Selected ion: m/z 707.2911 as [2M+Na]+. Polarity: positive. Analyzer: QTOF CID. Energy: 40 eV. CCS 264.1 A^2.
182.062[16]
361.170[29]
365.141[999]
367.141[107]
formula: C18H22N4OS
smiles: CCC(CC)NC(=O)CSc1nnc2cc(C)c3ccccc3n12
